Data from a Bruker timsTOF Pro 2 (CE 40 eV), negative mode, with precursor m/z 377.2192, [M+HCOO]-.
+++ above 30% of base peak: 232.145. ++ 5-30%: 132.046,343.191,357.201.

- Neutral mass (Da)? 332.2212
- Which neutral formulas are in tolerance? C18H28N4O2 (-0.7 ppm), C16H27F3N4 (+6.7 ppm), C18H33FO2S (+7.4 ppm); 13 CHNOPSFCl formulas within 10 ppm
- Provide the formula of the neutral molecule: C18H28N4O2
- Annotated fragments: 232.145 C13H18N3O-, 132.046 C8H6NO-
- Structure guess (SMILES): CC(C)(C)NC(=O)N1CCC(NC(=O)CCc2ccncc2)CC1
- Name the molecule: N-tert-butyl-4-[3-(pyridin-4-yl)propanamido]piperidine-1-carboxamide
